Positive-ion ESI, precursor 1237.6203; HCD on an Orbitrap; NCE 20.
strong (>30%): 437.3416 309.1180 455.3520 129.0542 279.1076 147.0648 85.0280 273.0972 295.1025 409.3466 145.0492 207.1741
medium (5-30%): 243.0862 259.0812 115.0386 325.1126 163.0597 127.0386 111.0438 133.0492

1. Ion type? [M+H]+
2. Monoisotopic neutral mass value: 1236.6139
3. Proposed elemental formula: C59H96O27
4. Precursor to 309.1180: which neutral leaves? C47H76O18
5. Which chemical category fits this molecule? Prenol lipids
6. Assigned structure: CC1OC(OCC2OC(OCC3OC(OC(=O)C45CCC(C)(C)CC4C4=CCC6C7(C)CCC(OC8OCC(O)C(O)C8OC8OC(CO)C(O)C(O)C8O)C(C)(CO)C7CCC6(C)C4(C)CC5)C(O)C(O)C3O)C(O)C(O)C2O)C(O)C(O)C1O
7. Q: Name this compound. Cauloside F
8. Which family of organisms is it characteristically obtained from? Ranunculaceae
